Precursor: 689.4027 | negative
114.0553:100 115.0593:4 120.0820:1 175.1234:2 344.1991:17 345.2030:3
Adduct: [2M-H]-
Formula: C19H27N3O3
Smiles: Cc1cccc(N2CCN(CCC(=O)N3CCCC3C(=O)O)CC2)c1
Name: 1-{3-[4-(3-methylphenyl)piperazin-1-yl]propanoyl}pyrrolidine-2-carboxylic acid
Instrument: Bruker timsTOF Pro 2
Collision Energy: 60 eV
Ccs: 257.3
